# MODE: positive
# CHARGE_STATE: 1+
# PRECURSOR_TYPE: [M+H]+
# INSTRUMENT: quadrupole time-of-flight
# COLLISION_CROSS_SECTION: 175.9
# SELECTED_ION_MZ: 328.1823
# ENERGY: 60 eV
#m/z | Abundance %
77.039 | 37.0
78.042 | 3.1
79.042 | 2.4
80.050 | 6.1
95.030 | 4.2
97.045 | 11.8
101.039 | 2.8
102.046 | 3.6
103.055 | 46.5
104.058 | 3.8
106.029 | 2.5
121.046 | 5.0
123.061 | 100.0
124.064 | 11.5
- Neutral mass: 327.1747
- Formula, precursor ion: C19H23FN3O+
- Diagnostic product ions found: 77.039 = phenyl
- Top-ranked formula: C19H22FN3O
- Rings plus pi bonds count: 10
- Deduced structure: Cc1ccc(F)cc1CN1CCCN(C(=O)c2ccncc2)CC1
